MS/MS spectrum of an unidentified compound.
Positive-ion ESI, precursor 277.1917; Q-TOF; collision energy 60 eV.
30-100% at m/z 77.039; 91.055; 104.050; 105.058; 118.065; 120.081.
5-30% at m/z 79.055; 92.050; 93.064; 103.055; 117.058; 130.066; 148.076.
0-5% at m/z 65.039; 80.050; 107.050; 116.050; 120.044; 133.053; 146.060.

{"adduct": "[M+H]+", "formula": "C16H24N2O2", "smiles": "CC(C)OC1CC(NC(=O)c2ccccc2N(C)C)C1"}
